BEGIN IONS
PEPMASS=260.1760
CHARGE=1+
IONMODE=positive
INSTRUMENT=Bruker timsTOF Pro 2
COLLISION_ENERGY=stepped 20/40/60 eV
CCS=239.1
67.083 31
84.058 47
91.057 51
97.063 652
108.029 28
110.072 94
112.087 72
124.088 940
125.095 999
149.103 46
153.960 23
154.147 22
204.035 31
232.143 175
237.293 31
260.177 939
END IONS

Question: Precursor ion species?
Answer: [M+H]+
Question: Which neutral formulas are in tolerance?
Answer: C15H21N3O (+1.0 ppm), C12H22FN3O2 (-3.4 ppm), C13H26NO2P (-5.4 ppm), C14H26ClNO (-6.1 ppm), C8H18FN9 (+7.0 ppm); 6 CHNOPSFCl formulas within 10 ppm
Question: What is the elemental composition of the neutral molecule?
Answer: C15H21N3O
Question: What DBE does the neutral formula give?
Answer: 7
Question: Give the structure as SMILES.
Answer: c1c(C)ccc(CC)c1OCc1nnc(C)n1CC
